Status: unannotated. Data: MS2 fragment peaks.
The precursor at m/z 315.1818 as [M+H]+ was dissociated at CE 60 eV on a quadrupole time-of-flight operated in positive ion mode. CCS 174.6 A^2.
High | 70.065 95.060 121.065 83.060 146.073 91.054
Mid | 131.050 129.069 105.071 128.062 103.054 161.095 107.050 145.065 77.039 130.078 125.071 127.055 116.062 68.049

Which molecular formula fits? C17H22N4O2. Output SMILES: c1(OC)ccc(C2CCCN2C(=O)NCc2c[nH]nc2C)cc1. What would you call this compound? 2-(4-methoxyphenyl)-N-[(3-methyl-1H-pyrazol-4-yl)methyl]pyrrolidine-1-carboxamide.
